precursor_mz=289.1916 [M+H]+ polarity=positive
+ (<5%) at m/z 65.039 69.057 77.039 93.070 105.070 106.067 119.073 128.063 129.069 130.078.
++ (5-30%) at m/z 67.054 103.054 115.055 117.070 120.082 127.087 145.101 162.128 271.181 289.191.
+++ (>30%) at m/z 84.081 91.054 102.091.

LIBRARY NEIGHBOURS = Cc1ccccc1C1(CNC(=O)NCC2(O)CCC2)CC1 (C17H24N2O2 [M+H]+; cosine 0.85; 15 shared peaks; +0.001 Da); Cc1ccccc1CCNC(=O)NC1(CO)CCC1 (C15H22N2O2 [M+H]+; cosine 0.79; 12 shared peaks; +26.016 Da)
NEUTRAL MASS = 288.1838
FORMULA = C17H24N2O2
RDBE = 7
NAME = 1-(1-cyclopropyl-2-phenylethyl)-3-[(1-hydroxycyclobutyl)methyl]urea
SMILES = O=C(NCC1(O)CCC1)NC(Cc1ccccc1)C1CC1
INSTRUMENT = Bruker timsTOF Pro 2
COLLISION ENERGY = stepped 20/40/60 eV
CCS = 167.1
